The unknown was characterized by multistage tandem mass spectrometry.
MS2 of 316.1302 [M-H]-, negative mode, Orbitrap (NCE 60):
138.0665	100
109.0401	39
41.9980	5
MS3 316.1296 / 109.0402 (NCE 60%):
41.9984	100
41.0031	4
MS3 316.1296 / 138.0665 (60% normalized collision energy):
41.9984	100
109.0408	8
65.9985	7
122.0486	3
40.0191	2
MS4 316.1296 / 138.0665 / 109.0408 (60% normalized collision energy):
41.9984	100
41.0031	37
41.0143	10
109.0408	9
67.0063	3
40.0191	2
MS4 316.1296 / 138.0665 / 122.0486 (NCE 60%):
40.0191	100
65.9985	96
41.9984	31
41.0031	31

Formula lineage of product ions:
C16H18N3O4-, minus C11H13NO3 gives C5H5N2O-
C16H18N3O4-, minus C10H10O3 gives C6H8N3O-, minus CH3N gives C5H5N2O-
C16H18N3O4-, minus C10H10O3 gives C6H8N3O-, minus H2N gives C6H6N2O-
Q: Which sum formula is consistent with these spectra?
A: C16H19N3O4
Q: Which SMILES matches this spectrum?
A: COc1ccc(CC(=O)NCc2nc(=O)cc(C)[nH]2)cc1OC
